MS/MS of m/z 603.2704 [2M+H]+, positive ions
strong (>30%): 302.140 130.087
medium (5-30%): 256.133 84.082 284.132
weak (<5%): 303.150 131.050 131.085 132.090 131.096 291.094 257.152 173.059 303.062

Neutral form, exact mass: 301.1314. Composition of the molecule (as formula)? C17H19NO4. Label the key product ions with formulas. 302.140 C17H20NO4+, 256.133 C16H18NO2+, 130.087 C6H12NO2+. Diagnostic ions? 84.082 = tetrahydropyridinium (piperidine type). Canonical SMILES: O=C(O)C1CCCCN1C(=O)CCc1cc2ccccc2o1. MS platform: Bruker timsTOF Pro 2. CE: 40 eV. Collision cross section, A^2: 233.9.
